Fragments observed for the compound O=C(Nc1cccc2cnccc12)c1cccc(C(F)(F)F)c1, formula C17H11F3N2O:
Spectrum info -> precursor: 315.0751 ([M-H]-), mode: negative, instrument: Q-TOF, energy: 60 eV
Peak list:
strong (>30%): 145.0272 [C7H4F3-]
medium (5-30%): 105.0153 141.0479 169.0400 [C10H5N2O-]
weak (<5%): 169.0455
CCS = 167.7
